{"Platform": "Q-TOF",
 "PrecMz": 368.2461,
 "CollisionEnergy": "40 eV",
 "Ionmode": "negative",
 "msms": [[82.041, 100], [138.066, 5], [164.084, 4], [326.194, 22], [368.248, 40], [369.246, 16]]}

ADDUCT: [M-H]-
FORMULA: C21H31N5O
SMILES: Cc1cccc(CN2CCN(C(C)C(=O)Nc3ccnn3C(C)C)CC2)c1
